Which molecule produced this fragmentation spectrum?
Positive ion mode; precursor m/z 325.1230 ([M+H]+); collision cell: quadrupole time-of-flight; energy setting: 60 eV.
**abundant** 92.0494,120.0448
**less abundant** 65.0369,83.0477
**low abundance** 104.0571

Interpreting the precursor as [M+H]+ gives M = 325.1230 - 1.0073, i.e. 324.1157 Da.
formula_candidates=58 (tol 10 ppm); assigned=C15H20N2O4S; error=+4.2 ppm; rdbe=7
Main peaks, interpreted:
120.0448 C7H6NO+, loss of C8H15NO3S
92.0494 C6H6N+, loss of C9H15NO4S
83.0477 C5H7O+, loss of C10H14N2O3S
65.0369 C5H5+, loss of C10H16N2O4S
Possible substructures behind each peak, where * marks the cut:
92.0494 *Nc1ccc(*)cc1
83.0477 *C(=O)C1CC1C
Spectrum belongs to N-(2-methanesulfonylethyl)-4-(2-methylcyclopropaneamido)benzamide (C15H20N2O4S); structure given as CC1CC1C(=O)Nc1ccc(C(=O)NCCS(C)(=O)=O)cc1.
